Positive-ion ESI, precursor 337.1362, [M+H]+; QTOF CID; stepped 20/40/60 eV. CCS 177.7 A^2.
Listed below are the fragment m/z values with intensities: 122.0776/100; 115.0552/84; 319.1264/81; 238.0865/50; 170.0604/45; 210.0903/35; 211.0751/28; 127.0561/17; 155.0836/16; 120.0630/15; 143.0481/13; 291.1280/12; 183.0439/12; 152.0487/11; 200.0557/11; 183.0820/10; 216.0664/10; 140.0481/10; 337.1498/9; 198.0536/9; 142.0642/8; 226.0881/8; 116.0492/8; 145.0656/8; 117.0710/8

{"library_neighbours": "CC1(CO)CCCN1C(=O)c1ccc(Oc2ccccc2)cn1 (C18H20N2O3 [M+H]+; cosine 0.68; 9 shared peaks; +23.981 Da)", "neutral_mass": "336.1285", "candidate_formulas": "C17H18F2N2O3 (+1.1 ppm), C20H20N2OS (-2.1 ppm), C25H17F (-7.5 ppm), C12H24F4N2S2 (-8.3 ppm); 64 CHNOPSFCl formulas within 10 ppm", "formula": "C17H18F2N2O3", "fragments": "319.1264 C17H17F2N2O2+; 238.0865 C15H12NO2+; 170.0604 C11H8NO+; 122.0776 C5H10F2N+; 120.0630 C5H8F2N+", "neutral_losses": "H2O (water) to 319.1264", "smiles": "C(=O)(c1noc2c1CCc1ccccc1-2)N(CC(C)O)CC(F)F"}
